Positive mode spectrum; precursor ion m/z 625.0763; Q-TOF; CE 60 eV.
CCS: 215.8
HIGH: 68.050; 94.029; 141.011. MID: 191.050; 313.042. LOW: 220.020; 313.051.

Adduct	[2M+H]+
Neutral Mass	312.0335
Formula	C13H13ClN2O3S
Precursor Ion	C26H27Cl2N4O6S2+
Smiles	CS(=O)(=O)c1ccc(CNC(=O)c2ccc[nH]2)cc1Cl
